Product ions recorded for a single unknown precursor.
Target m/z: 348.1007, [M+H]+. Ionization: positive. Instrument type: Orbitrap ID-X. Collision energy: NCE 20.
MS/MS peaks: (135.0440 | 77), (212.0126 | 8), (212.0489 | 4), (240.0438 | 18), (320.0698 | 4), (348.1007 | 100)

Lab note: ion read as [M+H]+, so M = 348.1007 - 1.0073 = 347.0934 Da.
Filtering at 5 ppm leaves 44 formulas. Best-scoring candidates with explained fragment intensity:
C13H15F2N3O6 +1.5 ppm, 100%
C16H17N3O4S -1.6 ppm, 100%
C14H11F2N7O2 -2.3 ppm, 100%
C24H13NO2 -3.5 ppm, 100%
Spectrum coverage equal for C16H17N3O4S and C24H13NO2. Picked C16H17N3O4S, -1.6 ppm, RDBE 10.
Product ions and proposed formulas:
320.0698 C14H14N3O4S+, loss of ethylene (C2H4)
240.0438 C9H10N3O3S+, loss of C7H8O
212.0489 C8H10N3O2S+, loss of C8H8O2
212.0126 C7H6N3O3S+, loss of C9H12O
135.0440 C8H7O2+, loss of C8H11N3O2S; methylenedioxybenzyl or methoxybenzoyl
Formula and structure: C16H17N3O4S; CCOC(=O)c1cnc(SCC(=O)c2ccc(OC)cc2)nc1N
Caveat: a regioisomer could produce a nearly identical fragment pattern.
